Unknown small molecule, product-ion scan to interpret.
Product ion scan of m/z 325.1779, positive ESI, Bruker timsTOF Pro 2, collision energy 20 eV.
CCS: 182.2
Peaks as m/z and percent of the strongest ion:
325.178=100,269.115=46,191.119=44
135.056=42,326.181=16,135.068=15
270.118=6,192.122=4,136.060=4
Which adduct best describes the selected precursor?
[M+H]+
Which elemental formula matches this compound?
C17H20N6O
RDBE:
11
Please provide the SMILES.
CC(C)(C)n1nc(C(=O)Nc2ccnc3ccnn23)cc1C1CC1
Identify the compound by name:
1-tert-butyl-5-cyclopropyl-N-{pyrazolo[1,5-a]pyrimidin-7-yl}-1H-pyrazole-3-carboxamide
